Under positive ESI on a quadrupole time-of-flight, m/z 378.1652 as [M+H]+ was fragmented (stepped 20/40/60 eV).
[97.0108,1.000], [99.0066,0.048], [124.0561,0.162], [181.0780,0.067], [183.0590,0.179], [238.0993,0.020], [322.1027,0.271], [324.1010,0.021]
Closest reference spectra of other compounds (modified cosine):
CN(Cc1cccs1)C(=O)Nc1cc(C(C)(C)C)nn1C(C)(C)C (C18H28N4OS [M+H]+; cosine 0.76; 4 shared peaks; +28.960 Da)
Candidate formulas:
C19H24FN3O2S (+1.6 ppm), C19H27N3OS2 (-4.3 ppm), C16H22F3N3O4 (+4.5 ppm), C16H25F6NS (-8.7 ppm); 94 CHNOPSFCl formulas within 10 ppm
So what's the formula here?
C19H24FN3O2S
Elemental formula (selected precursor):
C19H25FN3O2S+
Double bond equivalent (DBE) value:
9
Putative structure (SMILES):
CC(C)(C)N(CC(=O)NCc1cccs1)CC(=O)Nc1ccc(F)cc1
